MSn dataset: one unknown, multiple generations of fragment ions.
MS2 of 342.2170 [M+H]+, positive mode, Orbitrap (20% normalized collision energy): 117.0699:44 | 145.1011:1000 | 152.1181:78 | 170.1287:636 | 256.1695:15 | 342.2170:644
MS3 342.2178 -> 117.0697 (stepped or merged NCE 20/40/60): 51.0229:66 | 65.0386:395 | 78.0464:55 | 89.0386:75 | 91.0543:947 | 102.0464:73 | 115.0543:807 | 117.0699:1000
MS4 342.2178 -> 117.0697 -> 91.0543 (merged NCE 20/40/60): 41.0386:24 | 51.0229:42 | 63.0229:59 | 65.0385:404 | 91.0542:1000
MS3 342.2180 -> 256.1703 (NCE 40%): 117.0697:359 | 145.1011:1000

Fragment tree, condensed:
C20H28N3O2+ -(C11H19N3O2)-> C9H9+ -(C2H2)-> C7H7+
C20H28N3O2+ -(C3H6N2O)-> C17H22NO+
1. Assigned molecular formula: C20H27N3O2
2. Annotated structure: Cc1ccccc1C1(C(=O)N2CCCC(N3CCNC3=O)C2)CCC1
